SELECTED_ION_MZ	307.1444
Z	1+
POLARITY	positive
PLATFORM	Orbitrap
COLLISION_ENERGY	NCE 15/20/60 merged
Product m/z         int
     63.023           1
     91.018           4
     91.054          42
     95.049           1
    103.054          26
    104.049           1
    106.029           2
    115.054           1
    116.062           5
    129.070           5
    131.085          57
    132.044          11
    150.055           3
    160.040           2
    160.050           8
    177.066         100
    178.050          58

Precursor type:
[M+H]+
If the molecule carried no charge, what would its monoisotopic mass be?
306.1368
Formula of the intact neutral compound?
C19H18N2O2
Which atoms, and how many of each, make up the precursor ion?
C19H19N2O2+
Which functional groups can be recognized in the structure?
amide, benzene ring
Which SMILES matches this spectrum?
Cc1nc2c(C(=O)NC3(c4ccccc4)CCC3)cccc2o1
